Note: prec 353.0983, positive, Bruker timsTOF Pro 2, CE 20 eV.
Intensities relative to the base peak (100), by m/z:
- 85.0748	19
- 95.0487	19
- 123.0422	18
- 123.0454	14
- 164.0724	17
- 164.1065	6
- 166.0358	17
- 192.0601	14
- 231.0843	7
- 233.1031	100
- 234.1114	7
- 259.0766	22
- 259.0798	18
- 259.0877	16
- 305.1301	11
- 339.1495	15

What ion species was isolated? [M+H]+
Exact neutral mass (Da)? 352.0893
Which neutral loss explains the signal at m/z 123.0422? C9H11FN2O2S
Molecular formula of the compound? C16H17FN2O4S
Which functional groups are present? carboxylic acid; nitrile; sulfonamide; benzene ring; pyrrolidine; aryl fluoride
Best-matching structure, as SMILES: N#Cc1cc(F)ccc1CS(=O)(=O)N1CC2CCCC2C1C(=O)O
